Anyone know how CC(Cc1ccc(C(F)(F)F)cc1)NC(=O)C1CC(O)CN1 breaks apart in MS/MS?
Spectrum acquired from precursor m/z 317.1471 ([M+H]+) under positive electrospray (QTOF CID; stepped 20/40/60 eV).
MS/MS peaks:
86.061 100 C4H8NO+
317.148 78 C15H20F3N2O2+
159.043 21 C8H6F3+
204.101 12
68.050 9 C4H6N+
286.007 5
187.074 4 C10H10F3+
